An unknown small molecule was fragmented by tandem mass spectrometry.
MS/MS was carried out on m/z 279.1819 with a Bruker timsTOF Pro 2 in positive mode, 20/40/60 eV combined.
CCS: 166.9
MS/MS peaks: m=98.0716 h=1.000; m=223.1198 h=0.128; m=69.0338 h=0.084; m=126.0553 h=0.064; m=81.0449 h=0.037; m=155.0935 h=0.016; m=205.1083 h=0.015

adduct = [M+H]+
formula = C14H22N4O2
smiles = Cc1cc(NC(=O)CNC(=O)C2CC2)n(C(C)(C)C)n1
name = N-(1-tert-butyl-3-methyl-1H-pyrazol-5-yl)-2-(cyclopropylformamido)acetamide
